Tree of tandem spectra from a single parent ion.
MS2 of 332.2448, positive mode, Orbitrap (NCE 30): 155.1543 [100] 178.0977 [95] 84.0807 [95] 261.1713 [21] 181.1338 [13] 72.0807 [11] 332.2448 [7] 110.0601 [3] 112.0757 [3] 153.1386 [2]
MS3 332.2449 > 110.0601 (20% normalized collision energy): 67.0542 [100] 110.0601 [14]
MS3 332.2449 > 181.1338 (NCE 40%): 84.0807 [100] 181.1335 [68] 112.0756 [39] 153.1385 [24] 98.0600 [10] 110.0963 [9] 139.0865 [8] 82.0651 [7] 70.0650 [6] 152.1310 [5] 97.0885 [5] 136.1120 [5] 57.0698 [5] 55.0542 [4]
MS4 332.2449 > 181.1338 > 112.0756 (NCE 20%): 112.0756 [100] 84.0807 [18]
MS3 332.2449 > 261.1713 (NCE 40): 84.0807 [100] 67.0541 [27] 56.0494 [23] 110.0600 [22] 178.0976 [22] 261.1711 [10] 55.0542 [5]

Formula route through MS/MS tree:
C18H30N5O+ -(C12H22N4)-> C6H8NO+
C18H30N5O+ -(C8H13N3)-> C10H17N2O+ -(C4H7N)-> C6H10NO+
C18H30N5O+ -(C4H9N)-> C14H21N4O+
How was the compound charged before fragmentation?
[M+H]+
Deduce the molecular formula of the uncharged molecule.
C18H29N5O
Structure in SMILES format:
C1CCCN1C1CCCN(C(=O)Nc2cnc(C(C)(C)C)nc2)C1
